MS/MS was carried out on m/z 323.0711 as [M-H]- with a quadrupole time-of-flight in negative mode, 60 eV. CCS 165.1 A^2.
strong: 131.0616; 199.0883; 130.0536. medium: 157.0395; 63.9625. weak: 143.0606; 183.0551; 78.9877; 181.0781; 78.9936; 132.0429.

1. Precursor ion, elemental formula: C14H15N2O5S-
2. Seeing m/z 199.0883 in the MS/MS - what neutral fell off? C2H4O4S
3. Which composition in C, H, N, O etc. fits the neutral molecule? C14H16N2O5S
4. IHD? 8
5. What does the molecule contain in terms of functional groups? carboxylic acid, amide, aniline nitrogen, sulfonamide, benzene ring
6. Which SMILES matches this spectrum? C1(C(=O)O)CC1C(=O)Nc1cccc2c1CCN2S(C)(=O)=O
